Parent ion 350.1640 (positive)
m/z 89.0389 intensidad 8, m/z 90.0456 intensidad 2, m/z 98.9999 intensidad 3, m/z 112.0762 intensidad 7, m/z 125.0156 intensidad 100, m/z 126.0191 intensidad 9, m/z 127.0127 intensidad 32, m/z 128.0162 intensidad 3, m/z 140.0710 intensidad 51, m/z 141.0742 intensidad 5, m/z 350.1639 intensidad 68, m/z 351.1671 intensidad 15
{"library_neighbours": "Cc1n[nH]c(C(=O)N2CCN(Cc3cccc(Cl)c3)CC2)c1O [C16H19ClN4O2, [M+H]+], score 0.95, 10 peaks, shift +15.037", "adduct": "[M+H]+", "candidate_formulas": "C16H23N5O2S (-1.5 ppm), C18H24ClN3O2 (+2.9 ppm), C24H19N3 (-3.4 ppm), C13H21F6N3O (-6.2 ppm); 52 CHNOPSFCl formulas within 10 ppm", "formula": "C18H24ClN3O2", "precursor_ion": "C18H25ClN3O2+", "diagnostic_ions": "125.0156 = chlorobenzyl", "rdbe": "8", "smiles": "CN1CCC(C(=O)N2CCN(Cc3ccc(Cl)cc3)CC2)CC1=O", "name": "4-{4-[(4-chlorophenyl)methyl]piperazine-1-carbonyl}-1-methylpiperidin-2-one", "instrument": "Bruker timsTOF Pro 2", "collision_energy": "stepped 20/40/60 eV", "ccs": "178.2"}
